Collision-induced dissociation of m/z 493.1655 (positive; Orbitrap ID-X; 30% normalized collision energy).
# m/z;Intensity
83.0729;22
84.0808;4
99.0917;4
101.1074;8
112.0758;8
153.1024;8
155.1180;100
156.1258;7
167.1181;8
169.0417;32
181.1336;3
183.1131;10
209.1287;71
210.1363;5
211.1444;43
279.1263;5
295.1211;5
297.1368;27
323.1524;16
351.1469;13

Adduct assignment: [M+H]+. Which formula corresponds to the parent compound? C25H30Cl2N2O4. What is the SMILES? Cc1cc(Cl)ccc1OC(C)C(=O)N1CCCN(C(=O)C(C)Oc2ccc(Cl)cc2C)CC1. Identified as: 1,4-bis[2-(4-chloro-2-methylphenoxy)propanoyl]-1,4-diazepane.
